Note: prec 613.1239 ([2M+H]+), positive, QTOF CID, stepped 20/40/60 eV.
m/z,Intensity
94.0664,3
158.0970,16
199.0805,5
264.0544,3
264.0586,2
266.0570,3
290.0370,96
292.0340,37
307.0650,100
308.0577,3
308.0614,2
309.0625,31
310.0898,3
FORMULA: C15H12ClFN2O2
SMILES: NC(=O)c1cccc(NC(=O)Cc2c(F)cccc2Cl)c1
NAME: 3-[2-(2-chloro-6-fluorophenyl)acetamido]benzamide
